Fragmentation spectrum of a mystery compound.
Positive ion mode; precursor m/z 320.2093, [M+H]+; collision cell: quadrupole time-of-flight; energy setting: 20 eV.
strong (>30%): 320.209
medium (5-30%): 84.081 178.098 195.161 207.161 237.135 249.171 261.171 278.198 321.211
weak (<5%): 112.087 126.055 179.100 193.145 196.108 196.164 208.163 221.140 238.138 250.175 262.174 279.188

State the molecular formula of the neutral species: C16H25N5O2. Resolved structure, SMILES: CC(=O)N1CC(C(=O)N2CCCCC2c2n[nH]c(C(C)C)n2)C1.
